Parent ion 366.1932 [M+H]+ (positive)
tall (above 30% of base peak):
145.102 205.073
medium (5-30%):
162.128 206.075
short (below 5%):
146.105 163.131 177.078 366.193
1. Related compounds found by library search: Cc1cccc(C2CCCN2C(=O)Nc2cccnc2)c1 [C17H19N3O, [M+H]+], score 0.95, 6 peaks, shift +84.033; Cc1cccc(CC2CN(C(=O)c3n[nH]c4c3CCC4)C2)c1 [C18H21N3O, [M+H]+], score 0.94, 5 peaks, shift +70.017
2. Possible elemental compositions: C20H23N5O2 (+2.0 ppm), C14H25F2N5O4 (-4.2 ppm), C12H24FN7O5 (+9.9 ppm); 41 CHNOPSFCl formulas within 10 ppm
3. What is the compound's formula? C20H23N5O2
4. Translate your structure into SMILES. Cn1ncc2c(=O)[nH]c(CCC(=O)NCC3CCCc4ccccc43)nc21
5. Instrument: Bruker timsTOF Pro 2
6. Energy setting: 20 eV
7. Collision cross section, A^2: 188.2
